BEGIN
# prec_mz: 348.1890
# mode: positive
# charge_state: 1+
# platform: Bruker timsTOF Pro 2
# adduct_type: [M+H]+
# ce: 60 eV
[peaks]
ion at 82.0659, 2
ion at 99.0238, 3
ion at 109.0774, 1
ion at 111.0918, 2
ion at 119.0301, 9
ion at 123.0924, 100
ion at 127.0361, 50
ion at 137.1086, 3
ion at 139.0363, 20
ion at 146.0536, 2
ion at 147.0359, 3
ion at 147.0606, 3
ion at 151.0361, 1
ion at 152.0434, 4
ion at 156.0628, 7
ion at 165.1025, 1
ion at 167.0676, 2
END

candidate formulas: C16H24F3N3O2 (-1.0 ppm), C19H23F2N3O (+2.3 ppm), C22H22FN3 (+5.6 ppm); 36 CHNOPSFCl formulas within 10 ppm
formula: C19H23F2N3O
groups: amide; benzene ring; pyrazole; aryl fluoride
smiles: Cc1nn(C)c(C)c1CCC(=O)NC1(c2ccc(F)cc2F)CCC1
name: N-[1-(2,4-difluorophenyl)cyclobutyl]-3-(1,3,5-trimethyl-1H-pyrazol-4-yl)propanamide
